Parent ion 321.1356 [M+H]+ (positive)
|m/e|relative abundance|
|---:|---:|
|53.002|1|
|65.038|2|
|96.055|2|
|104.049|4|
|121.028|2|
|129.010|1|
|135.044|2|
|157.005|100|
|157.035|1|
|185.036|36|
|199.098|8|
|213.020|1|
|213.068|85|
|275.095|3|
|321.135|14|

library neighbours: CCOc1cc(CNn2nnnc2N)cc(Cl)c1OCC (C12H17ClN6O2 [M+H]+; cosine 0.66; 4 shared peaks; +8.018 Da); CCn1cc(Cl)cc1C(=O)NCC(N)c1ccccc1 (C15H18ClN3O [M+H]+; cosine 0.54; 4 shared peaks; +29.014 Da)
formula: C17H21ClN2O2
neutral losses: C2H6O (ethanol) to 275.095
smiles: CCOc1cc(CNCc2ccccn2)cc(Cl)c1OCC
instrument: Orbitrap ID-X
collision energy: NCE 15/20/30/45/60 merged
